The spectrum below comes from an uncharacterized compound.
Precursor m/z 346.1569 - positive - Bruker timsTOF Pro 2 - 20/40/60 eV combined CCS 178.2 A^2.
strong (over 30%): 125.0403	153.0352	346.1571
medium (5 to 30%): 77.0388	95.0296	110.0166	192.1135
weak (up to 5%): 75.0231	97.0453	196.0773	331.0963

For [M+H]+ the neutral molecule weighs 346.1569 - 1.0073 = 345.1496.
59 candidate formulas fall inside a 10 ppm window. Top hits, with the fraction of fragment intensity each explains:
C11H20FN9OS +0.2 ppm, 99%
C15H21F2N3O4 -1.1 ppm, 99%
C18H20FN3O3 +2.2 ppm, 99%
C16H25FNO4P -2.6 ppm, 99%
Explained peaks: C18H20FN3O3 ties C15H21F2N3O4. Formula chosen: C18H20FN3O3 (+2.2 ppm, RDBE 10).
Here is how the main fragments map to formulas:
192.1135 C10H14N3O+, loss of C8H7FO2
153.0352 C8H6FO2+, loss of C10H15N3O
125.0403 C7H6FO+, loss of C11H15N3O2
97.0453 C6H6F+, loss of C12H15N3O3
95.0296 C6H4F+, loss of C12H17N3O3
77.0388 C6H5+, loss of C12H16FN3O3; phenyl
These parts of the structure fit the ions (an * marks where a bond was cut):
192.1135 *N1CCN(c2ccc(OC)cn2)CC1
153.0352 *C(=O)c1ccc(F)c(OC)c1
125.0403 *c1ccc(F)c(OC)c1
97.0453 *c1ccc(F)c(*)c1
In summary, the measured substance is COc1ccc(N2CCN(C(=O)c3ccc(F)c(OC)c3)CC2)nc1, of composition C18H20FN3O3.
